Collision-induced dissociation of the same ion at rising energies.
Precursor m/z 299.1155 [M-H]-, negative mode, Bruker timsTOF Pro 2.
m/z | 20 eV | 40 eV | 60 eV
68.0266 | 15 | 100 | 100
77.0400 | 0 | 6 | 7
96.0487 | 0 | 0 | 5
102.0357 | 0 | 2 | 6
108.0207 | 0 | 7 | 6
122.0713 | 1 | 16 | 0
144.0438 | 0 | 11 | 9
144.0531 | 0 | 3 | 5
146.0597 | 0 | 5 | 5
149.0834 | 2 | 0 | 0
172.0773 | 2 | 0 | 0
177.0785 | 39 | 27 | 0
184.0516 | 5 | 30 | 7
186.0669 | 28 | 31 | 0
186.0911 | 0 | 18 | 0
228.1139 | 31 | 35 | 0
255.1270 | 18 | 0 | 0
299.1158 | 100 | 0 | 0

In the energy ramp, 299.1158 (C15H15N4O3-) starts as the base peak and 68.0266 (C2H2N3-) ends as it.
Base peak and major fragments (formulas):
255.1270 C14H15N4O-; 177.0785 C8H9N4O-; 68.0266 C2H2N3-
Neutral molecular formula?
C15H16N4O3
Name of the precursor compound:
3-{2-[(1H-1,2,4-triazol-1-yl)methyl]pyrrolidine-1-carbonyl}benzoic acid
Give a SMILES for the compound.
O=C(O)c1cccc(C(=O)N2CCCC2Cn2cncn2)c1
